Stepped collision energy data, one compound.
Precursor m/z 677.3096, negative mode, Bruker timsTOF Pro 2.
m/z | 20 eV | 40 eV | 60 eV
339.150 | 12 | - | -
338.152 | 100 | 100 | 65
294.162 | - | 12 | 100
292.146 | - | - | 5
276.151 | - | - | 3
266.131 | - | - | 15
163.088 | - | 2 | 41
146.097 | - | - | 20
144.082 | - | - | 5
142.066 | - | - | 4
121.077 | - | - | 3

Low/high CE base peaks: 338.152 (C19H20N3O3-) / 294.162 (C18H20N3O-).
1. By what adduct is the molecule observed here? [2M-H]-
2. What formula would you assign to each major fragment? 338.152 C19H20N3O3-; 294.162 C18H20N3O-; 266.131 C16H16N3O-; 163.088 C9H11N2O-; 146.097 C10H12N-
3. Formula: C19H21N3O3
4. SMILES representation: Cn1cc(C2CC2C(=O)N2CCC(CC(=O)O)c3ccccc32)cn1
5. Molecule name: 2-{1-[2-(1-methyl-1H-pyrazol-4-yl)cyclopropanecarbonyl]-1,2,3,4-tetrahydroquinolin-4-yl}acetic acid
